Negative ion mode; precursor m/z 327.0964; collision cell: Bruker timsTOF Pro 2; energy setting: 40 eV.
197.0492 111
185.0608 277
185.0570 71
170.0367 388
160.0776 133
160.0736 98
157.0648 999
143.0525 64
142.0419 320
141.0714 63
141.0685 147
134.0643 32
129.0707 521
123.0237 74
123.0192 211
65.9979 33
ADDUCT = [M-H]-
FORMULA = C15H15F3N2O3
GROUPS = amide; benzene ring; aryl fluoride
SMILES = Cc1onc(OC(F)F)c1NC(=O)CC(C)c1ccccc1F
